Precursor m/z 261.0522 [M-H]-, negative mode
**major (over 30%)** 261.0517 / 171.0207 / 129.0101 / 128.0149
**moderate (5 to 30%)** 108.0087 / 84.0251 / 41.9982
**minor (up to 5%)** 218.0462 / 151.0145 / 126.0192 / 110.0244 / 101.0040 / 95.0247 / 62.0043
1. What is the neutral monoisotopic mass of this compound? 262.0601
2. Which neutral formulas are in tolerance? C11H16FO2PS (+0.8 ppm), C13H14N2S2 (-1.4 ppm), C9H11FN2O6 (-2.4 ppm), C9H17ClF2O2S (-4.2 ppm), C8H14F3O4P (+4.9 ppm); 18 CHNOPSFCl formulas within 5 ppm
3. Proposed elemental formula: C9H11FN2O6
4. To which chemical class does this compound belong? Nucleosides, nucleotides, and analogues > Pyrimidine nucleosides
5. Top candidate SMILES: OCC1OC(n2cc(F)c(=O)[nH]c2=O)C(O)C1O
6. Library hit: 5-Fluorouridine
7. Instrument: Orbitrap ID-X
8. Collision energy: 20% (normalized)
